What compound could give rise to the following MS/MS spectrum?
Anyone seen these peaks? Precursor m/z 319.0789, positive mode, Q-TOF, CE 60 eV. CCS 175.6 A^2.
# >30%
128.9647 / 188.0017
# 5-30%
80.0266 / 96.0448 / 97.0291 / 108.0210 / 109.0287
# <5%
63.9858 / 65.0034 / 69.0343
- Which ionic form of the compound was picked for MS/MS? [M+H]+
- Exact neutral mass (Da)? 318.0708
- What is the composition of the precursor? C12H19N2O4S2+
- Exercise: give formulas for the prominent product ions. 188.0017 C6H6NO4S+; 128.9647 C4HO3S+; 109.0287 C6H5O2+
- How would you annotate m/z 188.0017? C6H6NO4S+
- What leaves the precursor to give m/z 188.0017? C6H13NS
- Which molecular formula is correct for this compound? C12H18N2O4S2
- Count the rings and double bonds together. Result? 5
- Key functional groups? amide, sulfonamide, thioether, furan
- Compound: 4-(2-ethylthiomorpholine-4-carbonyl)-5-methylfuran-2-sulfonamide
- Tentative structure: O=C(c1cc(S(N)(=O)=O)oc1C)N1CCSC(CC)C1
